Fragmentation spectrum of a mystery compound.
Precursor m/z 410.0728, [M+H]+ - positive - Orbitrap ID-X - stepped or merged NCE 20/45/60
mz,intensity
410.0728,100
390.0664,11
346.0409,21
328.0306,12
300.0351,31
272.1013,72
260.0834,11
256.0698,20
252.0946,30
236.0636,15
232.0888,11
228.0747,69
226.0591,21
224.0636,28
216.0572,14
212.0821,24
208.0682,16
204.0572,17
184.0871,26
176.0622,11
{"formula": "C14H15F3N3O6P", "smiles": "O=c1[nH]c2cc(C(F)(F)F)c(N3CCOCC3)cc2n(CP(=O)(O)O)c1=O", "name": "Fanapanel"}
